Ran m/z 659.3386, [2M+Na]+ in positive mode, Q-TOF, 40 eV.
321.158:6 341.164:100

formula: C18H23FN2O2
